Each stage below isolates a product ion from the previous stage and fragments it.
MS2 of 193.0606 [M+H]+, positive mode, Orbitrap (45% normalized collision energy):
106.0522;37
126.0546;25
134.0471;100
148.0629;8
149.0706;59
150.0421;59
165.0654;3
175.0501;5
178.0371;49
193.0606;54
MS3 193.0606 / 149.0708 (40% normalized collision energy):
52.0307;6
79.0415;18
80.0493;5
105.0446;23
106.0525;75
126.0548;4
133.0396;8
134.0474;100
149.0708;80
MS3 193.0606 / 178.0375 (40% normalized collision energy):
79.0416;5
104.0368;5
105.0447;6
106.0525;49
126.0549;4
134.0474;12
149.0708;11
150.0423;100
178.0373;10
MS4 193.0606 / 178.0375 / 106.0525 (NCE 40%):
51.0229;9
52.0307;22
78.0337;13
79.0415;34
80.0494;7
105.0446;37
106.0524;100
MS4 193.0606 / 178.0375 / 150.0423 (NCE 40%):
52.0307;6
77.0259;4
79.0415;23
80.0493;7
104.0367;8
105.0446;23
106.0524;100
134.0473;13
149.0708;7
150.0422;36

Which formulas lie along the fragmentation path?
C9H9N2O3+, minus CO2 gives C8H9N2O+
C9H9N2O3+, minus CH3 gives C8H6N2O3+, minus C2O3 gives C6H6N2+
C9H9N2O3+, minus CH3 gives C8H6N2O3+, minus CO gives C7H6N2O2+
- Elemental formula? C9H8N2O3
- Exam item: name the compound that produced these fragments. 7-METHOXYIMIDAZO[1,2-A]PYRIDINE-3-CARBOXYLIC ACID
- Which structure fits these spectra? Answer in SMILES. COc1ccn2c(C(=O)O)cnc2c1
